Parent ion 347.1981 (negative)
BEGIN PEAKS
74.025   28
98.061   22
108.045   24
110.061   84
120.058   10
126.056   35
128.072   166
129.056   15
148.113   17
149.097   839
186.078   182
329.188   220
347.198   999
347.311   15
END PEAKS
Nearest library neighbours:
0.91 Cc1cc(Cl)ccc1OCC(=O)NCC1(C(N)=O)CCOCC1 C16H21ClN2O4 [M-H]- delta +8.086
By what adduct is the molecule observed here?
[M-H]-
Based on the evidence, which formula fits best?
C19H28N2O4
Major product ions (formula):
329.188 C19H25N2O3-; 186.078 C8H12NO4-; 149.097 C10H13O-; 128.072 C6H10NO2-; 110.061 C6H8NO-
functional_groups:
amide; benzene ring
Structure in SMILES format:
CCC(C)c1ccccc1OCC(=O)NCC1(C(N)=O)CCOCC1
MS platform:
Bruker timsTOF Pro 2
Energy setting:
stepped 20/40/60 eV
CCS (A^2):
187.0
